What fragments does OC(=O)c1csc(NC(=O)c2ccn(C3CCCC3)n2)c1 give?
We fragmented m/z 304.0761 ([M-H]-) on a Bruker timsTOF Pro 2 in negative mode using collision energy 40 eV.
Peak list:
202.098:100
226.098:83
80.981:51
260.088:16
135.091:15
65.999:5
115.032:5
134.036:3
98.007:3
